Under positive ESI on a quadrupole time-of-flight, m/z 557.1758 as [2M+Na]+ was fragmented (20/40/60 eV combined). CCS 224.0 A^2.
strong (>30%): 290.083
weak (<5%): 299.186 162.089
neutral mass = 267.0929
precursor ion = C26H34N2NaO6S2+
fragments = 290.083 C13H17NNaO3S+
formula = C13H17NO3S
rdbe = 6
groups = carboxylic acid; amide; piperidine; thiophene
smiles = O=C(O)CCC1CCCCN1C(=O)c1cccs1
name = 3-[1-(thiophene-2-carbonyl)piperidin-2-yl]propanoic acid
